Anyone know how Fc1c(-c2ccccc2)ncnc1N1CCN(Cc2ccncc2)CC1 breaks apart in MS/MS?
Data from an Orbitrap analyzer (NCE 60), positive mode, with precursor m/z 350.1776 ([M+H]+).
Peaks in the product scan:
* 80.0490 , 353
* 82.0647 , 94
* 92.0490 , 200
* 106.0647 , 143
* 133.0756 , 59
* 175.0664 , 169
* 189.0820 , 158
* 190.0772 , 82
* 196.0866 , 95
* 202.0773 , 111
* 216.0931 , 1000
* 242.1086 , 229
